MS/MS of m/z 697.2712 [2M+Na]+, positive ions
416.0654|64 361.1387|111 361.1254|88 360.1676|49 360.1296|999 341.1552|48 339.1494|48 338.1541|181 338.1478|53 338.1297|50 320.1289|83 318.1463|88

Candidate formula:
C17H18F3N3O
Fragment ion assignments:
360.1296 C17H18F3N3NaO+
What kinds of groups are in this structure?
amide; benzene ring; piperidine; pyrazole; trifluoromethyl
Proposed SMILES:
O=C(Cc1ccc(C(F)(F)F)cc1)N1CCCC(c2ccn[nH]2)C1
Which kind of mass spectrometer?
Bruker timsTOF Pro 2
Energy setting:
60 eV
Collision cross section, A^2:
235.8
